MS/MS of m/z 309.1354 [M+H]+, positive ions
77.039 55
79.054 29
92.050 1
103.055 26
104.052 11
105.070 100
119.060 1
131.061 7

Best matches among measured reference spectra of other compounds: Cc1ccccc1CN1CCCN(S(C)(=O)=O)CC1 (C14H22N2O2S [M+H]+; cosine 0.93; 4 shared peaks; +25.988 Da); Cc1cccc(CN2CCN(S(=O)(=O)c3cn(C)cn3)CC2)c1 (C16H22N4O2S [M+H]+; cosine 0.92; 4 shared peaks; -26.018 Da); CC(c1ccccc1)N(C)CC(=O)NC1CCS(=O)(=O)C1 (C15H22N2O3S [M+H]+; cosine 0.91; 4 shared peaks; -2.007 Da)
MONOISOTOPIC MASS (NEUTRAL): 308.1273
Top-ranked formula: C17H16N4O2
What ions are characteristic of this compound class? 77.039 = phenyl
Calc. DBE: 12
Connectivity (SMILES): CC(C(=O)OCc1nnnn1-c1ccccc1)c1ccccc1
MS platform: Bruker timsTOF Pro 2
Energy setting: 60 eV
CCS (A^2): 167.6
